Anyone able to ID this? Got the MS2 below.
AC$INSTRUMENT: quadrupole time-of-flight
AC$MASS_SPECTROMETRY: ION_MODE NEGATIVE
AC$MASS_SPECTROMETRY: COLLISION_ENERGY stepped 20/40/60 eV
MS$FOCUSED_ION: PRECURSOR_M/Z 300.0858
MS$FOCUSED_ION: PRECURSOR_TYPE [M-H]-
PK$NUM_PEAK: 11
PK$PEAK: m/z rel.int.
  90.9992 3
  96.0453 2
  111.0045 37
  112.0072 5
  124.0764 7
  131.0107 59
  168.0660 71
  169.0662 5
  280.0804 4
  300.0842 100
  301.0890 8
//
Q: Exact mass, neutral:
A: 301.0926
Q: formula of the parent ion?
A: C14H13F3NO3-
Q: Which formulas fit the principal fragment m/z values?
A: 168.0660 C8H10NO3-, 131.0107 C6H2F3-, 111.0045 C6HF2-
Q: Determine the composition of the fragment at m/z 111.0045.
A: C6HF2-
Q: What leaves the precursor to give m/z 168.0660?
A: C6H3F3
Q: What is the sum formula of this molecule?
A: C14H14F3NO3
Q: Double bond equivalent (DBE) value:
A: 7
Q: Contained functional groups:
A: carboxylic acid; amide; benzene ring; aryl fluoride
Q: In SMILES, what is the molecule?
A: O=C(NC1CCC(C(=O)O)CC1)c1ccc(F)c(F)c1F
